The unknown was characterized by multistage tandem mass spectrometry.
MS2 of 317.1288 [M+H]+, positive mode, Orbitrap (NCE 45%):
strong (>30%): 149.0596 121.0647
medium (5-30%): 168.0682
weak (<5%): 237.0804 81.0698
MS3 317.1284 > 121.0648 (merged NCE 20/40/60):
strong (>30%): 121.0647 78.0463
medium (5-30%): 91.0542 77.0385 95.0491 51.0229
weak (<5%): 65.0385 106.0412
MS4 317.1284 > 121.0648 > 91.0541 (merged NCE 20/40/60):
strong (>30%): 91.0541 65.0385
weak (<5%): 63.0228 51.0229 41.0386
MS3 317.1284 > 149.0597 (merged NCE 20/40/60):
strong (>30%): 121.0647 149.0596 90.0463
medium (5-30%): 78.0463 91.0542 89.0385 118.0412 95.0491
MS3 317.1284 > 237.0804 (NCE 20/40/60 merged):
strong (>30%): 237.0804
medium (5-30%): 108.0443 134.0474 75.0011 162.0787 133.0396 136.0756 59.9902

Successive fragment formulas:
C20H17N2O2+ -(C12H8N2O)-> C8H9O+ -(CH2O)-> C7H7+
C20H17N2O2+ -(C11H8N2)-> C9H9O2+
- What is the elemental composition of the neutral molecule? C20H16N2O2
- Identify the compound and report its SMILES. CC(=O)Oc1ccc(Cn2cnc3cc4ccccc4cc32)cc1
